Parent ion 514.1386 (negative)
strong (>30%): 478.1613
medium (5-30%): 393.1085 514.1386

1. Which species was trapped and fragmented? [M+Cl]-
2. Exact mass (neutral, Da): 479.1700
3. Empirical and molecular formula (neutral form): C23H25ClF3N5O
4. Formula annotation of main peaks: 478.1613 C23H24ClF3N5O-; 393.1085 C19H17ClF3N4-
5. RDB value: 12
6. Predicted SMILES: N1(C(=O)NC(C)C)CCC(N=C2Nc3cc(F)ccc3N(CC(F)F)c3ccc(Cl)cc32)C1
7. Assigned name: NVS-PAK1-1
8. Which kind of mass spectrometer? Orbitrap ID-X
9. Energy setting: NCE 15%
